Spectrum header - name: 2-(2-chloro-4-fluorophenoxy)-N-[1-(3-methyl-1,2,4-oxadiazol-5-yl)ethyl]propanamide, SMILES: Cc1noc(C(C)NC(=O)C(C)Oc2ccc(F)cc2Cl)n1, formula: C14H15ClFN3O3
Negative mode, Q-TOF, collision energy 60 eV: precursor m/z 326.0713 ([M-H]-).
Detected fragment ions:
abundant [above 30% of base peak]	109.0099 [C6H2FO-]	144.9867 [C6H3ClFO-]
less abundant [5-30%]	89.0030 [C6HO-]
Collision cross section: 174.0
